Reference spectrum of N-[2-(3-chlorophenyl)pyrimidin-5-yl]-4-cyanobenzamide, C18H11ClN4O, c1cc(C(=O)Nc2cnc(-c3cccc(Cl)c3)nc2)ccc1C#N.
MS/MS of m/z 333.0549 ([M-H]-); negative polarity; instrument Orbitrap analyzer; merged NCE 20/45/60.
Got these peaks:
41.9982; 52 [CNO-] | 102.0347; 528 [C7H4N-] | 115.0300; 58 [C7H3N2-] | 175.0068; 21 | 230.0127; 131 [C11H5ClN3O-] | 333.0550; 999 [C18H10ClN4O-]
